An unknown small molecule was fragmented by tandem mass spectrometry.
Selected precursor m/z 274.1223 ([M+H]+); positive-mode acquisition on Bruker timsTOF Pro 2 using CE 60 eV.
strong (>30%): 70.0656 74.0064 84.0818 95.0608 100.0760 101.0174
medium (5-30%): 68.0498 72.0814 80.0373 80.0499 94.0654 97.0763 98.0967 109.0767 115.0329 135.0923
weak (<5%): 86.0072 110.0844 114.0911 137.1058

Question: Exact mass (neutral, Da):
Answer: 273.1147
Question: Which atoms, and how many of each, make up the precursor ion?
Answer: C11H20N3O3S+
Question: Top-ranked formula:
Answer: C11H19N3O3S
Question: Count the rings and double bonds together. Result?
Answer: 4
Question: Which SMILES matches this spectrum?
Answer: Cc1nc(S(=O)(=O)N2CC(C)OCC2C)cn1C
